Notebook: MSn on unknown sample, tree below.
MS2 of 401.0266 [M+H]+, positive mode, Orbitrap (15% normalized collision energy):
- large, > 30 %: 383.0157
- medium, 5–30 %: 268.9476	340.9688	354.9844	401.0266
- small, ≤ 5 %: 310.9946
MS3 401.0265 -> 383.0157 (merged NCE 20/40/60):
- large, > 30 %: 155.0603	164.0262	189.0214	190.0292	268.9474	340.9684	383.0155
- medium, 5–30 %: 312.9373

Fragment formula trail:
C16H19BrClN2O3+ -(H2O)-> C16H17BrClN2O2+
Formula: C16H18BrClN2O3
Smiles: CCOC(=O)c1nc(Br)n(C(C)C)c1C(O)c1ccc(Cl)cc1
